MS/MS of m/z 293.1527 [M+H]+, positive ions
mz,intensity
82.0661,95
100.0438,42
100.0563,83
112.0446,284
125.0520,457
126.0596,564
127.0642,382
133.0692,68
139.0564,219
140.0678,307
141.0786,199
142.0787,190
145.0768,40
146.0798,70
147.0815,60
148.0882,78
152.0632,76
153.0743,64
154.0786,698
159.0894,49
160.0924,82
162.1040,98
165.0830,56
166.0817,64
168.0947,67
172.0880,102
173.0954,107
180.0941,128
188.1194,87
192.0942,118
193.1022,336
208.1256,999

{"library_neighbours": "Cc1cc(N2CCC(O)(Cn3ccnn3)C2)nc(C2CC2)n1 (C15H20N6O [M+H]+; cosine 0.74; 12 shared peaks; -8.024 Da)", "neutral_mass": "292.1448", "formula": "C13H17FN6O", "fragments": "208.1256 C11H15FN3+; 154.0786 C7H9FN3+; 126.0596 C6H7FN2+; 125.0520 C6H6FN2+; 112.0446 C5H5FN2+", "groups": "alcohol, pyrrolidine, pyrimidine, aryl fluoride", "smiles": "CCc1ncnc(N2CCC(O)(Cn3ccnn3)C2)c1F", "name": "1-(6-ethyl-5-fluoropyrimidin-4-yl)-3-[(1H-1,2,3-triazol-1-yl)methyl]pyrrolidin-3-ol", "instrument": "Bruker timsTOF Pro 2", "collision_energy": "60 eV", "ccs": "162.9"}
